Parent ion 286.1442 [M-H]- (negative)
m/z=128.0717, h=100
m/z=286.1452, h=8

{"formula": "C17H21NO3", "fragments": "128.0717 C6H10NO2-", "groups": "carboxylic acid, amide, benzene ring", "smiles": "O=C(Cc1cccc(C2CC2)c1)NC1(C(=O)O)CCCC1", "name": "1-[2-(3-cyclopropylphenyl)acetamido]cyclopentane-1-carboxylic acid", "instrument": "Bruker timsTOF Pro 2", "collision_energy": "20/40/60 eV combined", "ccs": "176.1"}
